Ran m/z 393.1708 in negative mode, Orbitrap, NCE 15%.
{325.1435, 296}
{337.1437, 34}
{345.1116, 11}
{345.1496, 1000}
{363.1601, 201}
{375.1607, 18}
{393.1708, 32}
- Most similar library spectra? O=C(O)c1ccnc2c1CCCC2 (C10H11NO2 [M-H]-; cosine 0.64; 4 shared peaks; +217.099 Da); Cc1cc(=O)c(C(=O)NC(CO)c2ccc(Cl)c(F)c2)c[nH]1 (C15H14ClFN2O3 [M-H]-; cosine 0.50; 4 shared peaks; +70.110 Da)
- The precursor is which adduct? [M-H]-
- What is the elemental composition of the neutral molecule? C21H27FO6
- Which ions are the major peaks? 363.1601 C20H24FO5-; 345.1496 C20H22FO4-; 325.1435 C20H21O4-
- Classification: Steroids and steroid derivatives / Hydroxysteroids
- 2D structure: CC12C=CC(=O)C=C1CCC1C3CC(O)C(O)(C(=O)CO)C3(C)CC(O)C12F
- Molecule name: triamcinolone
